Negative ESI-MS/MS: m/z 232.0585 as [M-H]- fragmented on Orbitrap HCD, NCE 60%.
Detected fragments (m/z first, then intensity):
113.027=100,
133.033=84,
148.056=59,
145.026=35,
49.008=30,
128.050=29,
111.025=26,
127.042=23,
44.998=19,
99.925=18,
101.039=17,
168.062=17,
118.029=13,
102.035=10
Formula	C10H10F3NO2
Groups	carboxylic acid; secondary amine; benzene ring; trifluoromethyl
Smiles	CNC(C(=O)O)c1ccc(C(F)(F)F)cc1
